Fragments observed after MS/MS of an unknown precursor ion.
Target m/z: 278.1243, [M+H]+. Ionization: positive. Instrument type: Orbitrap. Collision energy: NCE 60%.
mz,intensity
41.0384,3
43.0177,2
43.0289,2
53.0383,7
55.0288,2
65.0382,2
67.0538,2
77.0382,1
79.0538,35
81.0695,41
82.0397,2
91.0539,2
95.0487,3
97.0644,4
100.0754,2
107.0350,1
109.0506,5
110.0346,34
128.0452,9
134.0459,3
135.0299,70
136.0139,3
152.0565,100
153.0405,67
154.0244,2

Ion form [M+H]+; neutral M computed as 278.1243 - 1.0073 = 277.1170.
Entry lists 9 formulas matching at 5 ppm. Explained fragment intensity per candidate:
C10H17F2N5S -0.9 ppm, 26%
C7H16ClN9O +1.4 ppm, 37%
C12H15N5O3 -1.7 ppm, 100%
The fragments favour C12H15N5O3 (-1.7 ppm; RDBE 8).
Peak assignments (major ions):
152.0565 C5H6N5O+, loss of C7H10O2; protonated guanine
135.0299 C5H3N4O+, loss of C7H13NO2
134.0459 C5H4N5+, loss of C7H12O3
109.0506 C4H5N4+, loss of C8H11NO3
97.0644 C6H9O+, loss of C6H7N5O2
81.0695 C6H9+, loss of C6H7N5O3
79.0538 C6H7+, loss of C6H9N5O3
53.0383 C4H5+, loss of C8H11N5O3
Pieces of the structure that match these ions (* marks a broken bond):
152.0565 *n1cnc2c(=O)nc(N)[nH]c21
135.0299 *c1nc(=O)c2ncn(*)c2[nH]1
97.0644 *C1CC(O)C(*)C1=C
Identified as Entecavir (C12H15N5O3); SMILES: C1(=C)C(CO)C(O)CC1n1cnc2c(=O)nc(N)[nH]c21
